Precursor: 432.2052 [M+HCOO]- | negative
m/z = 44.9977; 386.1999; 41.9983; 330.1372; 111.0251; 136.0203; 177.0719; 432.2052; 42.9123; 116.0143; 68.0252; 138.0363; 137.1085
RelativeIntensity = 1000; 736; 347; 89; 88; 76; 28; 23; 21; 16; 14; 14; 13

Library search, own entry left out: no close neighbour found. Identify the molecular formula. C20H26FN5O2. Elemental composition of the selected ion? C21H27FN5O4-. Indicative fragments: 41.9983 = cyanate. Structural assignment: CC1(C)CC(NC(=O)N2CCC(Cn3ccnn3)CC2)c2ccc(F)cc2O1. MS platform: Orbitrap ID-X, MSn scans merged into one pseudo-MS2. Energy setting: NCE 15/20/40/60 merged.
